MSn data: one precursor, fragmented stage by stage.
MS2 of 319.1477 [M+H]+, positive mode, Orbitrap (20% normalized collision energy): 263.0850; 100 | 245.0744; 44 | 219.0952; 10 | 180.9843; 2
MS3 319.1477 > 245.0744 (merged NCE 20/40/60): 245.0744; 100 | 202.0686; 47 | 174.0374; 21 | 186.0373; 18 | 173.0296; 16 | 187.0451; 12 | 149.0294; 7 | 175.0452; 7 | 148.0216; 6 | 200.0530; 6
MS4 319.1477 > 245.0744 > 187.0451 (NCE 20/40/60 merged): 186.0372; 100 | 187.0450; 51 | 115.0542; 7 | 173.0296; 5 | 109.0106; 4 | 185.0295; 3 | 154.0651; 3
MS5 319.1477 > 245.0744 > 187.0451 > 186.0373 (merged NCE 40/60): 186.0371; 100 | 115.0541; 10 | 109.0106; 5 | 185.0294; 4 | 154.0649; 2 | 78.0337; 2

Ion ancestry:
C17H23N2O2S+ -(C4H10O)-> C13H13N2OS+ -(C2H4NO)-> C11H9NS+ -(H)-> C11H8NS+
FORMULA: C17H22N2O2S
SMILES: CC(C)(C)OC(=O)N1CCC(c2nc3ccccc3s2)CC1
